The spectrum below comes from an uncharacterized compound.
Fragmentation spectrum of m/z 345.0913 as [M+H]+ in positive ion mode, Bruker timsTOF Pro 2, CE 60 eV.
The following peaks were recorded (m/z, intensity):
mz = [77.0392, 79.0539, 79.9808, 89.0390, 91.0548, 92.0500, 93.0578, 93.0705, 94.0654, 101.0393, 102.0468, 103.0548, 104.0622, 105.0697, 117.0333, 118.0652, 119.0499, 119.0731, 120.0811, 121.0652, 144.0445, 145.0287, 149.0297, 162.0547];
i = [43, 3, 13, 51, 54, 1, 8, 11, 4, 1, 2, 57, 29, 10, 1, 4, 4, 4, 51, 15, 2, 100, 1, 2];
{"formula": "C17H16N2O4S", "smiles": "CC(NC(=O)c1cc2ccccc2o1)c1ccc(S(N)(=O)=O)cc1"}
